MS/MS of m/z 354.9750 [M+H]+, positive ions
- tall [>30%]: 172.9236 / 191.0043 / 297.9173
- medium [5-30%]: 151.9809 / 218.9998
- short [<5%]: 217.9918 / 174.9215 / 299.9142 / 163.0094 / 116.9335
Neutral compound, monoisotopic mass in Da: 353.9674
What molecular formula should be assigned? C13H11BrN2O3S
Which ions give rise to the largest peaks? 297.9173 C10H5BrNO3S+; 217.9918 C10H4NO3S+; 172.9236 C5H2BrO2+; 151.9809 C6H2NO2S+
Elucidated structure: O=C(NC1CC1)c1ccsc1NC(=O)c1ccc(Br)o1
What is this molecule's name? 5-bromo-N-[3-(cyclopropylcarbamoyl)thiophen-2-yl]furan-2-carboxamide
MS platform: Bruker timsTOF Pro 2
Energy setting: 40 eV
CCS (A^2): 172.2
